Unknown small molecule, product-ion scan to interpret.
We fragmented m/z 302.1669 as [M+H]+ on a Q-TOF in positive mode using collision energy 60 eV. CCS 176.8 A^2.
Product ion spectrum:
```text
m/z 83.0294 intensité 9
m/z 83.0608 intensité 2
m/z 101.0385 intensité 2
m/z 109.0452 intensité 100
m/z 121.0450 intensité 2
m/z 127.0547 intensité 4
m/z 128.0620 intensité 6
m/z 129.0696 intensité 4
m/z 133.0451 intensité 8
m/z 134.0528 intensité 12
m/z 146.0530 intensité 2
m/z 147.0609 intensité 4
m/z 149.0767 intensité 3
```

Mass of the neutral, [M+H]+ basis: 302.1669 - 1.0073 = 301.1596 Da
Mass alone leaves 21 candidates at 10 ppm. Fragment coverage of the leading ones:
C14H21F2N3O2 -1.9 ppm, 87%
C17H20FN3O +1.9 ppm, 97%
C15H25FNO2P -3.6 ppm, 79%
C10H17F2N9 +7.1 ppm, 97%
C14H24FN3OS -9.3 ppm, 86%
Coverage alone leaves C17H20FN3O and C10H17F2N9 tied. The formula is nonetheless C17H20FN3O (+1.9 ppm, RDBE 9).
Main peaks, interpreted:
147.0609 C10H8F+, loss of C7H13N3O
134.0528 C9H7F+, loss of C8H14N3O
133.0451 C9H6F+, loss of C8H15N3O
129.0696 C10H9+, loss of C7H12FN3O
127.0547 C10H7+, loss of C7H14FN3O
109.0452 C7H6F+, loss of C10H15N3O; fluorobenzyl
Fragment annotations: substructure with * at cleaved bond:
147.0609 *C(c1ccc(F)cc1)C1CC1
129.0696 *c1ccc(C(*)C2CC2)cc1
127.0547 *c1ccc(C(*)C2CC2)cc1
109.0452 *C(*)c1ccc(F)cc1
On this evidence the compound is N-[cyclopropyl(4-fluorophenyl)methyl]-3-(4-methyl-1H-pyrazol-1-yl)propanamide (C17H20FN3O), SMILES Cc1cnn(CCC(=O)NC(c2ccc(F)cc2)C2CC2)c1.
